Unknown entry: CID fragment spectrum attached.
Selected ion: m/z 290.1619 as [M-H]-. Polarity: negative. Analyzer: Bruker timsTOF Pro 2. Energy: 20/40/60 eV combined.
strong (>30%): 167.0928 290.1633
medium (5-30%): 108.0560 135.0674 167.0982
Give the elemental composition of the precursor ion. C14H20N5O2-. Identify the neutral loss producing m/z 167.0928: C7H9NO. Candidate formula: C14H21N5O2. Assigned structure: CCc1noc(C)c1CN1CC(OC)C(c2c[nH]nn2)C1. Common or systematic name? 4-[(3S,4S)-1-[(3-ethyl-5-methyl-1,2-oxazol-4-yl)methyl]-4-methoxypyrrolidin-3-yl]-1H-1,2,3-triazole.
